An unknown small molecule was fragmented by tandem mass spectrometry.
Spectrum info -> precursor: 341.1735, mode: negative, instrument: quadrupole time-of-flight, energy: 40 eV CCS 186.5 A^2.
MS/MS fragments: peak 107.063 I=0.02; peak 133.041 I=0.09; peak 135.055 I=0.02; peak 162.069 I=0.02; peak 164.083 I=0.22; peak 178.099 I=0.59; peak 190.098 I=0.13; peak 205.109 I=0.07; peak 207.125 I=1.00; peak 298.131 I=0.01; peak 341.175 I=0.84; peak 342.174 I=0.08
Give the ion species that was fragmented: [M-H]-. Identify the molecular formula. C17H22N6O2. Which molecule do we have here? 6-[1-(1-cyclopropyl-1H-pyrazole-4-carbonyl)pyrrolidin-3-yl]-2-(dimethylamino)pyrimidin-4-ol. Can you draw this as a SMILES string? C1(c2cc(O)nc(N(C)C)n2)CCN(C(=O)c2cnn(C3CC3)c2)C1.
